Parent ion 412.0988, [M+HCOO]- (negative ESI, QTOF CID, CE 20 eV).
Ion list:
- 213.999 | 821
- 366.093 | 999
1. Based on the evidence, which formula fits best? C15H22BrN5O
2. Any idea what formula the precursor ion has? C16H23BrN5O3-
3. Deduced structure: C1C(NC(=O)Nc2cc(N(C)C)c(Br)cn2)CC2CCC1N2
